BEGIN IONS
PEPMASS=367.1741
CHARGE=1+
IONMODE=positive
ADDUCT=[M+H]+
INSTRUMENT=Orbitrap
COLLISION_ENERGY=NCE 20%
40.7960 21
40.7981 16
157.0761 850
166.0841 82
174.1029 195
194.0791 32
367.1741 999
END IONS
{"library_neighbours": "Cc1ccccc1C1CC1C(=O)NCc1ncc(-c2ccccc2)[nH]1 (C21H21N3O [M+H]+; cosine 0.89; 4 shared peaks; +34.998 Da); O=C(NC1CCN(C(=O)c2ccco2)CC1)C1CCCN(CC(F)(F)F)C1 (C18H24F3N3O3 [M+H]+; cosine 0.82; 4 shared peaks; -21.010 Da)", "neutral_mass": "366.1667", "candidate_formulas": "C18H21F3N4O (+0.2 ppm), C20H27FO3S (+0.9 ppm), C12H23FN6O6 (+1.4 ppm), C17H28F2O4S (-2.2 ppm); 34 CHNOPSFCl formulas within 5 ppm", "formula": "C18H21F3N4O", "groups": "amide; tertiary amine; benzene ring; piperidine; pyrazole; trifluoromethyl", "name": "N-{[2-(1H-pyrazol-1-yl)phenyl]methyl}-1-(2,2,2-trifluoroethyl)piperidine-3-carboxamide", "smiles": "O=C(NCc1ccccc1-n1cccn1)C1CCCN(CC(F)(F)F)C1"}
